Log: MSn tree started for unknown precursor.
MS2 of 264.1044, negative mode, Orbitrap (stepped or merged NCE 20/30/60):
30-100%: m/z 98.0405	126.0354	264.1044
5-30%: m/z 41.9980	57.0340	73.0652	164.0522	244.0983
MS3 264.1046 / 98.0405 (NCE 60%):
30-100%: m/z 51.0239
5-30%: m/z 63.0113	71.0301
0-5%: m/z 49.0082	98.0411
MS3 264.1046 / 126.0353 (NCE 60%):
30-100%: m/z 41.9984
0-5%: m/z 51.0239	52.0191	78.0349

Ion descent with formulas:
C11H16F2NO4-, minus C6H11FO4 gives C5H5FN-
Adduct: [M-H]-
Formula: C11H17F2NO4
Smiles: CC(C)(C)OC(=O)N1CC(F)(F)CC1(C)C(=O)O
